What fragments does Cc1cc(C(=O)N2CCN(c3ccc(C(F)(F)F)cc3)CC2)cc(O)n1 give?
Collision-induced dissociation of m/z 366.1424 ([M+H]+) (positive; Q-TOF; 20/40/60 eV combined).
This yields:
M/Z	67.019	80.050	108.045	136.040	145.097	189.072	205.100	229.097	346.137	366.143
Intensity	2	6	49	62	2	3	6	6	100	53
CCS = 263.1
